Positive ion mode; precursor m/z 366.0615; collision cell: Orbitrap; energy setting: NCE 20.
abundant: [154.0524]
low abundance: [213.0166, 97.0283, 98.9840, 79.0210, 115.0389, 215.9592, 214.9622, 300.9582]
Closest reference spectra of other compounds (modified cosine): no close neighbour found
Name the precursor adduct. [M+H]+
What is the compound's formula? C10H13FN5O7P
Deduce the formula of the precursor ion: C10H14FN5O7P+
Structure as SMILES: Nc1nc(F)nc2c1ncn2C1OC(COP(=O)(O)O)C(O)C1O
Compound: fludarabine phosphate
